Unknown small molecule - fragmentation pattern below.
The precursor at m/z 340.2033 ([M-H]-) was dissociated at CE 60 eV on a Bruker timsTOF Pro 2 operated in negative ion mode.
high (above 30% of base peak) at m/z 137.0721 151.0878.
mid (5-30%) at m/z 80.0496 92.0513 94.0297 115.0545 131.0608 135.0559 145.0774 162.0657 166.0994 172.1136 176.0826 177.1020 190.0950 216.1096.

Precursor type [M-H]-; M(neutral) = 340.2033 + 1.0073 = 341.2106 Da.
10 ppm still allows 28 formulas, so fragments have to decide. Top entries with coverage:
C20H27N3O2 +0.7 ppm, 94%
C13H27N9S -1.3 ppm, 94%
C15H28ClN7 +3.2 ppm, 94%
C13H24FN9O +5.3 ppm, 96%
Fragment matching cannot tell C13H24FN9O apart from C20H27N3O2; the correct formula is C20H27N3O2 (+0.7 ppm, RDBE 9).
Observed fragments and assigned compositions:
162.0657 C8H8N3O-, loss of C12H18O
151.0878 C8H11N2O-, loss of C12H15NO
137.0721 C7H9N2O-, loss of C13H17NO
135.0559 C7H7N2O-, loss of C13H19NO
80.0496 C5H6N-, loss of C15H20N2O2
These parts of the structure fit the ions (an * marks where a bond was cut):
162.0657 *N(*)Cc1ccc(C(=O)N(C)C)[nH]1
151.0878 *Cc1ccc(C(=O)N(C)C)[nH]1
137.0721 *c1ccc(C(=O)N(C)C)[nH]1
135.0559 *c1ccc(C(=O)N(C)C)[nH]1
The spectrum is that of 5-{[2-benzyl-2-(hydroxymethyl)pyrrolidin-1-yl]methyl}-N,N-dimethyl-1H-pyrrole-2-carboxamide, C20H27N3O2, SMILES CN(C)C(=O)c1ccc(CN2CCCC2(CO)Cc2ccccc2)[nH]1.
